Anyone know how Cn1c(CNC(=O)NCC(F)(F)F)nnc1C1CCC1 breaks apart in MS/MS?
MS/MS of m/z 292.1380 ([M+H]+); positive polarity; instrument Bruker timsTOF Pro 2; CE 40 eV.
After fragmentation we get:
**large** 165.0779 122.0719
**medium** 193.1090 264.1069 150.1029 110.0713 139.0985
**small** 138.1029 167.1293
CCS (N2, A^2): 163.3
